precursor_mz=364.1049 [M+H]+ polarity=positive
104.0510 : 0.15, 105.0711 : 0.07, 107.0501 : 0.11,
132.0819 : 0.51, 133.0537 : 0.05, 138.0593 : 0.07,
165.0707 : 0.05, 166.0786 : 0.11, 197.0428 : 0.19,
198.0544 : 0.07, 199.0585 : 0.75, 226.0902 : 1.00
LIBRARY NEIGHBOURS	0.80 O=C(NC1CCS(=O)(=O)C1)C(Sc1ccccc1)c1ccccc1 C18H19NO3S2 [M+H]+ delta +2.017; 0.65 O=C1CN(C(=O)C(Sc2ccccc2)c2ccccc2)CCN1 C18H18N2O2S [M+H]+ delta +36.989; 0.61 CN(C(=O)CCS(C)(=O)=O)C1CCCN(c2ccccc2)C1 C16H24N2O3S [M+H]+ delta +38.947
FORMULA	C18H21NO3S2
PRECURSOR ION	C18H22NO3S2+
FRAGMENTS	226.0902 C11H16NO2S+, 199.0585 C13H11S+, 132.0819 C9H10N+
NAME	N-[2-(ethanesulfonyl)ethyl]-2-phenyl-2-(phenylsulfanyl)acetamide
SMILES	CCS(=O)(=O)CCNC(=O)C(Sc1ccccc1)c1ccccc1
INSTRUMENT	Bruker timsTOF Pro 2
COLLISION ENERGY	40 eV
CCS	182.1
